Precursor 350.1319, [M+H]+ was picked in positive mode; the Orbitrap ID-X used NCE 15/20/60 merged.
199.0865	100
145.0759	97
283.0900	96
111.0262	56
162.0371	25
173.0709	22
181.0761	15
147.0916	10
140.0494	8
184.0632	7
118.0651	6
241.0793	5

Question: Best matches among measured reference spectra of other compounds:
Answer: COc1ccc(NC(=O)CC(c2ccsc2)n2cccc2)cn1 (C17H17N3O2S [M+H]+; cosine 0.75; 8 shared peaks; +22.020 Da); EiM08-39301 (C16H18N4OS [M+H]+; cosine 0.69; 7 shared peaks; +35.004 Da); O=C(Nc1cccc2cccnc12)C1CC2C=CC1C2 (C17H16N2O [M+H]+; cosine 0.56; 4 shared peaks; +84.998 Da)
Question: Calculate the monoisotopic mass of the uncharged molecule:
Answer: 349.1249
Question: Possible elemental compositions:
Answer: C12H15N9O4 (-0.2 ppm), C10H17F2N9OS (+0.4 ppm), C20H19N3OS (-0.7 ppm); 37 CHNOPSFCl formulas within 5 ppm
Question: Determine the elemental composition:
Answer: C20H19N3OS
Question: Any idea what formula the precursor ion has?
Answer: C20H20N3OS+
Question: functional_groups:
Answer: amide; benzene ring; indole; thiophene
Question: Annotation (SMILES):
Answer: Cn1ccc2cc(NC(=O)CC(c3ccsc3)n3cccc3)ccc21
